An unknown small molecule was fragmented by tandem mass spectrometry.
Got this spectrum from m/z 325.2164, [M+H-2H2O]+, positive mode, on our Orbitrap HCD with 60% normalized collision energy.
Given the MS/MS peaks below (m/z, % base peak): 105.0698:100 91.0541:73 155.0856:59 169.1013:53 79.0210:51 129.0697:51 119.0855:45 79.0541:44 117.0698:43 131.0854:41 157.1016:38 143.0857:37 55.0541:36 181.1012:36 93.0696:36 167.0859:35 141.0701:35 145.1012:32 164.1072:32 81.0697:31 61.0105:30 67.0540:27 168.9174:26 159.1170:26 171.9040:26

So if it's [M+H-2H2O]+, the molecule itself is 325.2164 + 35.0139 = 360.2303 Da.
13 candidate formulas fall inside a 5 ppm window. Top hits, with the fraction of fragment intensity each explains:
C22H32O4 +0.5 ppm, 84%
C15H32N6O2S -1.4 ppm, 66%
C17H33ClN4O2 +2.9 ppm, 54%
C16H33N4O3P +3.4 ppm, 66%
C15H29FN6O3 +4.8 ppm, 66%
Best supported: C22H32O4, mass error +0.5 ppm, RDBE 7.
Reading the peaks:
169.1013 C13H13+, loss of C9H16O2
155.0856 C12H11+, loss of C10H18O2
131.0854 C10H11+, loss of C12H18O2
129.0697 C10H9+, loss of C12H20O2
119.0855 C9H11+, loss of C13H18O2
117.0698 C9H9+, loss of C13H20O2
105.0698 C8H9+, loss of C14H20O2
91.0541 C7H7+, loss of C15H22O2
79.0541 C6H7+, loss of C16H22O2
These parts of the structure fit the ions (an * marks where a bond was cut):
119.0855 *C=CC(*)C(C)CC#CC
117.0698 *C=CC(*)C(C)CC#CC
91.0541 *C(*)C(C)CC#CC
79.0541 *C(C)CC#CC
Result: Iloprost | C22H32O4 | OC(C=CC1C(O)CC2CC(=CCCCC(=O)O)CC21)C(C)CC#CC
A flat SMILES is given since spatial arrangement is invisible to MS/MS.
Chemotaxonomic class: Eicosanoids
